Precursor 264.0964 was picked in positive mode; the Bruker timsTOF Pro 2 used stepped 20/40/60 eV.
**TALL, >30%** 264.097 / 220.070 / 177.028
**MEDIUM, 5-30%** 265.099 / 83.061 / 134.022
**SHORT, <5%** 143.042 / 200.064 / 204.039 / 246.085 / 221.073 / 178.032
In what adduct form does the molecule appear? [M+H]+. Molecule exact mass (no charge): 263.0882. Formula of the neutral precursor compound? C10H12F3N3O2. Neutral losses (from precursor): C4H9NO (morpholine) to 177.028. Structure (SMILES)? COc1cc(C(F)(F)F)nc(N2CCOCC2)n1. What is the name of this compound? 4-[4-methoxy-6-(trifluoromethyl)pyrimidin-2-yl]morpholine.
